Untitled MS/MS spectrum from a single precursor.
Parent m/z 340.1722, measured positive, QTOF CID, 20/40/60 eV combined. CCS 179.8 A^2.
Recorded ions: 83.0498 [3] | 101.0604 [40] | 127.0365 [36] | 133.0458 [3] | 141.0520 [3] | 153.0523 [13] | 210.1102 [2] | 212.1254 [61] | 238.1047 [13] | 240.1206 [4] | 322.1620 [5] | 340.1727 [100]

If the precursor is [M+H]+, then M = 340.1722 - 1.0073 = 339.1649 Da.
Accurate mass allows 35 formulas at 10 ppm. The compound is C18H23F2NO3 (+1.0 ppm, 7 rings plus double bonds).
Candidate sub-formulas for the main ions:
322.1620 C18H22F2NO2+, loss of water (H2O)
240.1206 C13H16F2NO+, loss of C5H8O2
238.1047 C13H14F2NO+, loss of C5H10O2
212.1254 C12H16F2N+, loss of C6H8O3
153.0523 C9H7F2+, loss of C9H17NO3
127.0365 C7H5F2+, loss of C11H19NO3
101.0604 C5H9O2+, loss of C13H15F2NO
Taken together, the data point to Fc1ccc(F)cc1CC1CCN(C(=O)C2(CO)CCCO2)CC1 (C18H23F2NO3).
